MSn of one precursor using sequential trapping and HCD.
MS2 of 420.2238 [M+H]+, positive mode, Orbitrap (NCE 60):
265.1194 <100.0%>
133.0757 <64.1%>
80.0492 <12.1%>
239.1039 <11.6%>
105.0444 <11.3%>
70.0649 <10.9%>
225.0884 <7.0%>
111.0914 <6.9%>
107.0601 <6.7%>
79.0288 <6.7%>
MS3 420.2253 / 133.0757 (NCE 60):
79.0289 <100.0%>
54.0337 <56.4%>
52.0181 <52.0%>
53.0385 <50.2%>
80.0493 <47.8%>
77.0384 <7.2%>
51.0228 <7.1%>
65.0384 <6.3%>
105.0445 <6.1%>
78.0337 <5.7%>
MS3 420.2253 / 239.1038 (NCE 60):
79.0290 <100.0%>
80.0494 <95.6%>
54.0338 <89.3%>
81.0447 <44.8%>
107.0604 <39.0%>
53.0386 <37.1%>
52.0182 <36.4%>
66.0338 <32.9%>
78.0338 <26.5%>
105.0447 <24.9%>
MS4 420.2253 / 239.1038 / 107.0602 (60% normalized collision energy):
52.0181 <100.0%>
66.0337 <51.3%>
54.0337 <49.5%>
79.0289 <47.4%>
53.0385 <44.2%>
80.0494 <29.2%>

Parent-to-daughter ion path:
C21H26N9O+, minus C9H15N3O gives C12H11N6+, minus C6H4N4 gives C6H7N2+
{"formula": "C21H25N9O", "smiles": "CC(C)c1noc(CN2CCCN(c3ccc4nnc(-c5cccnc5)n4n3)CC2)n1"}
